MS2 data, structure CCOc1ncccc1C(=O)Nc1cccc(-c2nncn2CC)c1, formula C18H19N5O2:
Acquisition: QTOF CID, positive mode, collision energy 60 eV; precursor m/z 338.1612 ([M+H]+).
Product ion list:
- 92.050=9 <C6H6N+>
- 94.029=62 <C5H4NO+>
- 119.061=19 <C7H7N2+>
- 122.024=100 <C6H4NO2+>
- 134.072=30
- 150.056=6 <C8H8NO2+>
- 160.075=13
- 161.083=100 <C8H9N4+>
- 187.062=8 <C9H7N4O+>
- 189.114=28 <C10H13N4+>
- 196.063=6
- 222.067=7
CCS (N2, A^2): 183.7
